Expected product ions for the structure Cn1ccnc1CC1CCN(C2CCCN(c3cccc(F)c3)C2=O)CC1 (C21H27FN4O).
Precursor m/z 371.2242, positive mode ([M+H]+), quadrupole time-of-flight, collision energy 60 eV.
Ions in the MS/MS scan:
m/z,intensity,Ion
164.0874,63,C10H11FN+
163.1236,100,
148.1000,7,C9H12N2+
147.0926,7,
136.1123,5,C9H14N+
135.0921,27,C8H11N2+
134.0844,4,C8H10N2+
133.0767,10,
124.0557,4,C7H7FN+
122.0405,15,C7H5FN+
121.0758,5,C7H9N2+
120.0694,4,
109.0764,30,C6H9N2+
97.0758,9,C5H9N2+
96.0685,33,C5H8N2+
95.0608,34,C5H7N2+
95.0298,5,C6H4F+
81.0451,5,C4H5N2+
Collision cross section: 186.7
